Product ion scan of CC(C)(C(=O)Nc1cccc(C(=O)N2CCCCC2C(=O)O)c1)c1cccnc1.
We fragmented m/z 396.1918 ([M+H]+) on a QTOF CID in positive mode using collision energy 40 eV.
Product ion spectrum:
tall	267.1135 [C16H15N2O2+]
medium	120.0812 [C8H10N+]; 212.1082; 239.1183 [C15H15N2O+]
short	84.0814 [C5H10N+]; 120.0448 [C7H6NO+]; 169.0973; 184.1125; 197.0791; 211.1234 [C14H15N2+]; 224.1028; 285.1238 [C16H17N2O3+]
Collision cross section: 189.3
